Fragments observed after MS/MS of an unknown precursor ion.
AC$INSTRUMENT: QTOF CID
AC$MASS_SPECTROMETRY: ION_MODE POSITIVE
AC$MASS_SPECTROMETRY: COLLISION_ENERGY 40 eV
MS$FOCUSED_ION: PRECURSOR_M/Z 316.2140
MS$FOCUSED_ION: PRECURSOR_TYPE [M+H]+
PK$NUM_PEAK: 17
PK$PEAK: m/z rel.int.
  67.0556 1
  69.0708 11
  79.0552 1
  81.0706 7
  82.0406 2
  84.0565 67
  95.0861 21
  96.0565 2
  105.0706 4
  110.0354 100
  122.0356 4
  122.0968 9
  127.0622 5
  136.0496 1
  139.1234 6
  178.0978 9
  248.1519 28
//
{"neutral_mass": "315.2059", "precursor_ion": "C17H26N5O+", "fragments": "248.1519 C12H18N5O+; 110.0354 C4H4N3O+; 95.0861 C7H11+; 84.0565 C3H6N3+; 69.0708 C5H9+", "formula": "C17H25N5O", "rdbe": "8", "groups": "nitrile, urea, pyrazole", "smiles": "CC(C1CC1)n1cc(NC(=O)NCC2CCC(C#N)CC2)cn1", "name": "1-[(4-cyanocyclohexyl)methyl]-3-[1-(1-cyclopropylethyl)-1H-pyrazol-4-yl]urea"}
